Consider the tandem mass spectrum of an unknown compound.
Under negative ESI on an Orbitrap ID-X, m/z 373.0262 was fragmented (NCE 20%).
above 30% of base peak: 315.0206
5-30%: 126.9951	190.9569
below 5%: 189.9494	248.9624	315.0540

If [M-H]- is correct, the neutral compound is 373.0262 + 1.0073 = 374.0335 Da.
formula_candidates=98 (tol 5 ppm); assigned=C14H15ClN2O6S; error=-1.2 ppm; rdbe=8
Reading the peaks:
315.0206 C12H12ClN2O4S-, loss of C2H2O2
190.9569 C6H4ClO3S-, loss of C8H10N2O3
189.9494 C6H3ClO3S-, loss of C8H11N2O3
126.9951 C6H4ClO-, loss of C8H10N2O5S
Substructures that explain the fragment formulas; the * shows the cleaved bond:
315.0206 *Oc1ccc(S(=O)(=O)Nc2c(C)noc2CC)cc1Cl
190.9569 *Oc1ccc(S(*)(=O)=O)cc1Cl
189.9494 *Oc1ccc(S(*)(=O)=O)cc1Cl
126.9951 *Oc1ccc(*)cc1Cl
Conclusion: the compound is CCc1onc(C)c1NS(=O)(=O)c1ccc(OCC(=O)O)c(Cl)c1, formula C14H15ClN2O6S.
